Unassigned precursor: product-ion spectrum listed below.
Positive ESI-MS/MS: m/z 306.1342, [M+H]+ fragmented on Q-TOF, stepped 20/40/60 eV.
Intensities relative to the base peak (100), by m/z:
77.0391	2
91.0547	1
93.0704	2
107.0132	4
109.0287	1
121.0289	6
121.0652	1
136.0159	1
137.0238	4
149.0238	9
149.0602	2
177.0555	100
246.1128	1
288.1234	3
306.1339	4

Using [M+H]+, the arithmetic 306.1342 - 1.0073 gives 305.1269 Da for M.
Formula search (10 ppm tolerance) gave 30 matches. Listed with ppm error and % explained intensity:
C16H19NO5 +2.0 ppm, 100%
C14H21F2NO2S +2.7 ppm, 100%
C14H16FN5O2 -6.2 ppm, 100%
Candidate C16H19NO5 preferred (+2.0 ppm, RDBE 8); candidates such as C14H16FN5O2 achieve the same coverage only with more heteroatom kinds.
Diagnostic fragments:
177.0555 C10H9O3+, loss of C6H11NO2
149.0238 C8H5O3+, loss of C8H15NO2
137.0238 C7H5O3+, loss of C9H15NO2
121.0289 C7H5O2+, loss of C9H15NO3
107.0132 C6H3O2+, loss of C10H17NO3
The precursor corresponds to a C16H19NO5 species with structure O=C(O)CC1CCCN1C(=O)c1ccc2c(c1)OCCCO2.
Caveat: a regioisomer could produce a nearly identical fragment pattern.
